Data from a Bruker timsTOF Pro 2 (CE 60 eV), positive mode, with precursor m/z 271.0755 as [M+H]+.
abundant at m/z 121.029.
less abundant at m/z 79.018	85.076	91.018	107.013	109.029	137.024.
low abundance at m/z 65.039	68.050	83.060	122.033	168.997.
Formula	C11H14N2O4S
Smiles	NC1CCN(S(=O)(=O)c2ccc3c(c2)OCO3)C1
